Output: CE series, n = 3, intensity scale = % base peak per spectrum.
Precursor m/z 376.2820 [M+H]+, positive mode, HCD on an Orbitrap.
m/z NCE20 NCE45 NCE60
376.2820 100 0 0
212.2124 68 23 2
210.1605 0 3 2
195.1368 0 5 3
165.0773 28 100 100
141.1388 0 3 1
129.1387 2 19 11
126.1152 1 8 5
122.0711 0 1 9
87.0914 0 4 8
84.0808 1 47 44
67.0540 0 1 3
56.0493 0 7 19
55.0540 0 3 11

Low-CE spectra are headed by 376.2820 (C19H34N7O+); high-CE spectra are headed by 165.0773 (C7H9N4O+).
FRAGMENTS: 212.2124 C12H26N3+; 165.0773 C7H9N4O+; 129.1387 C7H17N2+; 84.0808 C5H10N+; 56.0493 C3H6N+; 55.0540 C4H7+
FORMULA: C19H33N7O
SMILES: CC(C)N1CCN(C2CCN(C(=O)NC3CCc4ncnn4C3)CC2)CC1
